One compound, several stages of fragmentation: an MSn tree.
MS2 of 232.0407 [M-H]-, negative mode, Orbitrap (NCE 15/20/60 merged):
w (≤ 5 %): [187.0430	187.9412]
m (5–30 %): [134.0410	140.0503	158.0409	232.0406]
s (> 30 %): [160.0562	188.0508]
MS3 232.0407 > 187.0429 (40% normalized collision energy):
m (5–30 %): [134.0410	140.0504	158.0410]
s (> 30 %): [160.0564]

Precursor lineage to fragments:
C12H7FNO3- -(CHO2)-> C11H6FNO-
1. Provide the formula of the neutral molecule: C12H8FNO3
2. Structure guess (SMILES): O=C(O)c1ccc(=O)n(-c2ccc(F)cc2)c1
